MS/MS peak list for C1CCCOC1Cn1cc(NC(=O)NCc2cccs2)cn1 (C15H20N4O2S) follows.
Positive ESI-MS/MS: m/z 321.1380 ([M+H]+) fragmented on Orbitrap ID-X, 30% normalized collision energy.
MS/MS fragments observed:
43.0178 = 4, 81.0697 = 9, 97.0105 = 33, 97.0647 = 2, 99.0803 = 7, 139.0615 = 4, 151.0977 = 5, 152.1055 = 44, 208.1082 = 100, 220.1082 = 7, 237.1349 = 45, 321.1379 = 17
